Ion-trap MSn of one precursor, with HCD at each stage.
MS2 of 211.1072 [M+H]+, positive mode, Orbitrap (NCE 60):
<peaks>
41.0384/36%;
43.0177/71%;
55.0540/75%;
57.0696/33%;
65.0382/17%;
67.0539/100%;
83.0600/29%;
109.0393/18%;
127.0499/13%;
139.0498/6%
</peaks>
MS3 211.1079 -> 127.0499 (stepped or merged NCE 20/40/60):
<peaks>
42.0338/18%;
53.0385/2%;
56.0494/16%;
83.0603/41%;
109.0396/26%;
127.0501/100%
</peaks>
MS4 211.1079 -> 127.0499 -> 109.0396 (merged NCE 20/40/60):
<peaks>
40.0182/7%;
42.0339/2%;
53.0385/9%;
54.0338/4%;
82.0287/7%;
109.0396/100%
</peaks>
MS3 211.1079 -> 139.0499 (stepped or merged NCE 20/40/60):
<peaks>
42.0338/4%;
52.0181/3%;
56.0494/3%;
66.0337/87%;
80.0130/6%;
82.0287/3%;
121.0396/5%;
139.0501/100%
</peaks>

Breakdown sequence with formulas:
C10H15N2O3+ -(C5H8O)-> C5H7N2O2+ -(H2O)-> C5H5N2O+
C10H15N2O3+ -(C4H8O)-> C6H7N2O2+
Neutral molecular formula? C10H14N2O3. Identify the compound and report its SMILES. Cc1c(C(=O)O)cnn1C1CCOCC1.
